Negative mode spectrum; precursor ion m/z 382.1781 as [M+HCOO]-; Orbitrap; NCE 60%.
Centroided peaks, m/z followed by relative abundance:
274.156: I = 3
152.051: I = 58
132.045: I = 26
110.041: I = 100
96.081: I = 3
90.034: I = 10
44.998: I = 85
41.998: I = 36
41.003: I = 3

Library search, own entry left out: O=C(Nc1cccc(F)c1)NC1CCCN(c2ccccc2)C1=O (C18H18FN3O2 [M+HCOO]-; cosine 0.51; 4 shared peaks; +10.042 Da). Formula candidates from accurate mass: C13H23N9S (+0.5 ppm), C17H24FN3O3 (-0.8 ppm), C10H24FN9OS (-2.8 ppm), C19H28ClNO2 (-2.8 ppm); 16 CHNOPSFCl formulas within 5 ppm. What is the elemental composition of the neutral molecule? C17H24FN3O3. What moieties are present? amide, alcohol, tertiary amine, benzene ring, piperazine, aryl fluoride. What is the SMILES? CCC(CO)N1CCN(C(=O)c2cc(NC(C)=O)ccc2F)CC1.
